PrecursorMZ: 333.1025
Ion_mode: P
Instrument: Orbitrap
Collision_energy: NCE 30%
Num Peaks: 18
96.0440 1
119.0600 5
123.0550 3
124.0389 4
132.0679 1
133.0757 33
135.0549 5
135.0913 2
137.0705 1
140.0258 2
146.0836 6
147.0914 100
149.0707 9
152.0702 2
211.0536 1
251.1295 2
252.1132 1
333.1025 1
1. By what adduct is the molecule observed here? [M+H]+
2. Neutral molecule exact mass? 332.0943
3. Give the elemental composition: C15H16N4O3S
4. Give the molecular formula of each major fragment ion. 149.0707 C8H9N2O+, 147.0914 C9H11N2+, 146.0836 C9H10N2+, 135.0549 C7H7N2O+, 133.0757 C8H9N2+, 119.0600 C7H7N2+
5. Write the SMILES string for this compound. CN1c2ccccc2N(CCNC(=O)c2ccccn2)S1(=O)=O
